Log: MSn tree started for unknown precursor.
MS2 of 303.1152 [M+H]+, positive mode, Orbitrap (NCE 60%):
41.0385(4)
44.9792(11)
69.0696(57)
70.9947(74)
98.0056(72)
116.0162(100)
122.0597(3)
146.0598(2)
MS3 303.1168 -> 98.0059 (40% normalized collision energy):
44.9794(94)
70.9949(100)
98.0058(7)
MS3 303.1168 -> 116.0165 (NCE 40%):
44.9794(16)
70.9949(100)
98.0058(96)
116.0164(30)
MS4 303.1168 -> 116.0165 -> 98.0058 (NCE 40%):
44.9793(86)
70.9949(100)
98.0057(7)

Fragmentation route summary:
C16H19N2O2S+ -(C12H15NO2)-> C4H4NS+
C16H19N2O2S+ -(C12H13NO)-> C4H6NOS+ -(H2O)-> C4H4NS+
What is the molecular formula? C16H18N2O2S. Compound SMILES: O=C(Nc1cccc(OCc2cscn2)c1)C1CCCC1.
